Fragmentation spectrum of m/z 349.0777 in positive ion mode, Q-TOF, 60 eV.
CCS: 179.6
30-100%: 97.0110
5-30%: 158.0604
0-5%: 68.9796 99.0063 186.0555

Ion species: [M+H]+
Monoisotopic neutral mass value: 348.0699
Formula: C17H17ClN2O2S
What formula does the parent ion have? C17H18ClN2O2S+
Which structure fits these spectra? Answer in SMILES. CN(Cc1ccsc1)C(=O)c1ccc(Cl)c(N2CCCC2=O)c1
